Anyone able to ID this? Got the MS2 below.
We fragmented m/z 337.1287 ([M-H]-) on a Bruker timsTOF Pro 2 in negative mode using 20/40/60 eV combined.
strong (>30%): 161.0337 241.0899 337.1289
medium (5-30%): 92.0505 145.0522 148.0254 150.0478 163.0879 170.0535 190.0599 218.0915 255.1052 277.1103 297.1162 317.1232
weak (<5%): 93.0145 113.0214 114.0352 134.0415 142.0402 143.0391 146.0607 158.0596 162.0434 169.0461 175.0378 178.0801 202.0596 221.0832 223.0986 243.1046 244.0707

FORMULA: C16H17F3N4O
SMILES: O=C(CCN1CCc2[nH]nc(C(F)(F)F)c2C1)Nc1ccccc1
